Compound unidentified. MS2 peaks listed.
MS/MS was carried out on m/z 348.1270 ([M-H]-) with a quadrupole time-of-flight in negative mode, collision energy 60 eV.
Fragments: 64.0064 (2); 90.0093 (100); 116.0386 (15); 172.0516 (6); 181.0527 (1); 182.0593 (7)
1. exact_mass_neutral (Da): 349.1339
2. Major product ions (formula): 90.0093 C4N3-
3. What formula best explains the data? C19H16FN5O
4. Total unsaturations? 14
5. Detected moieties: amide; nitrile; benzene ring; pyrazole; aryl fluoride
6. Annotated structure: CN(Cc1ccccc1F)C(=O)c1ccc(-n2ncc(C#N)c2N)cc1
